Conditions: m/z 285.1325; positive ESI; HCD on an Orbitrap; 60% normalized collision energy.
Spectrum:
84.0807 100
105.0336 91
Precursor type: [M+Na]+. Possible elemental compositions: C13H18N4O2 (+1.2 ppm), C13H26OS2 (+2.9 ppm), C10H19FN4O3 (-3.2 ppm); 4 CHNOPSFCl formulas within 5 ppm. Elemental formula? C13H18N4O2. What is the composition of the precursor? C13H18N4NaO2+. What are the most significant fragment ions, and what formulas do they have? 84.0807 C5H10N+. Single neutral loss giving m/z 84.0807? C8H8N3NaO2. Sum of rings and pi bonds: 7. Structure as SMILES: CC(C)(C)NC(=O)CCn1nc2ccccn2c1=O.
